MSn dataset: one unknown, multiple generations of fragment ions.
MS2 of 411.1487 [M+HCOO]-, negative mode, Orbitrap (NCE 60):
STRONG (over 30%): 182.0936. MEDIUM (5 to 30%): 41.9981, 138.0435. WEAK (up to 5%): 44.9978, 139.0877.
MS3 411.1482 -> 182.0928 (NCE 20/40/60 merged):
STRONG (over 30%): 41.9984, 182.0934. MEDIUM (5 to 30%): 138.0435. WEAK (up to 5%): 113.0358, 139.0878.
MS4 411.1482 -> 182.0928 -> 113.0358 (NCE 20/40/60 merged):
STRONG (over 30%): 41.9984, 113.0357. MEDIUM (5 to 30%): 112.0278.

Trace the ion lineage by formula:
C18H21F2N4O5- -(C10H9F2NO3)-> C8H12N3O2- -(C4H7N)-> C4H5N2O2-
Question: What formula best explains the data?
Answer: C17H20F2N4O3
Question: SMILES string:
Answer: N(C(=O)N1CCC2(CC1)NC(=O)N(C)C2=O)C(C)c1cccc(F)c1F
